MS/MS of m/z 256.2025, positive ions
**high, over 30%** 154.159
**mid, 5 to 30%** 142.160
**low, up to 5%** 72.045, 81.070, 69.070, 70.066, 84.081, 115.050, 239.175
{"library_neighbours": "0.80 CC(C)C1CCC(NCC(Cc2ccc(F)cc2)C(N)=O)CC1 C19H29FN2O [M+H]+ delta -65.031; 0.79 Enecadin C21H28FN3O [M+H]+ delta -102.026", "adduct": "[M+H]+", "candidate_formulas": "C13H25N3O2 (+2.1 ppm)", "formula": "C13H25N3O2", "fragments": "154.159 C10H20N+; 142.160 C9H20N+; 72.045 C3H6NO+", "name": "[3-(4-propylazepan-1-yl)propanoyl]urea", "smiles": "C(C)CC1CCCN(CCC(=O)NC(N)=O)CC1", "instrument": "Bruker timsTOF Pro 2", "collision_energy": "40 eV", "ccs": "164.7"}
